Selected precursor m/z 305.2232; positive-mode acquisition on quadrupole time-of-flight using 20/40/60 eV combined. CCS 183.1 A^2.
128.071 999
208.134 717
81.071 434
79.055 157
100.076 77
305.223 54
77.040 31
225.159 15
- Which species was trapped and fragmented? [M+H]+
- Formula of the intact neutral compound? C18H28N2O2
- What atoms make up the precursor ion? C18H29N2O2+
- What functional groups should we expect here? amide
- Molecular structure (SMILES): CC(C(=O)NC1C=CCCC1)C(C)C(=O)NC1C=CCCC1
- Which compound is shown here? N,N'-bis(cyclohex-2-en-1-yl)-2,3-dimethylbutanediamide
